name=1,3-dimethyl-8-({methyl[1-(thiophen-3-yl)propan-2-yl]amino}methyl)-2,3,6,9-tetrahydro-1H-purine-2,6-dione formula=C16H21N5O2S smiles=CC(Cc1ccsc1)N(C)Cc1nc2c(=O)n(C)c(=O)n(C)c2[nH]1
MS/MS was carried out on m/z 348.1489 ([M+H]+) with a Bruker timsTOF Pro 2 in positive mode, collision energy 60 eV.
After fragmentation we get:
# ProductMz,int (%),annotation
81.045,24,
97.011,100,C5H5S+
107.024,9,
108.056,32,
125.042,18,C7H9S+
136.051,41,
148.074,14,
193.073,24,C8H9N4O2+
CCS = 182.2
